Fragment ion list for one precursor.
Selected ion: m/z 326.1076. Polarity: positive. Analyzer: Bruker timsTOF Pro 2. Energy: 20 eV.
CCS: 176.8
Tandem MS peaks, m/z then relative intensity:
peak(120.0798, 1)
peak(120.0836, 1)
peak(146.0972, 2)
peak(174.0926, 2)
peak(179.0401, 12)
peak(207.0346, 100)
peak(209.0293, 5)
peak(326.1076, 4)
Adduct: [M+H]+
Formula: C16H15N5OS
Groups: amide, thioether, benzene ring, imidazole, pyrimidine
Smiles: CC(Sc1ncnc2[nH]cnc12)C(=O)N1CCc2ccccc21
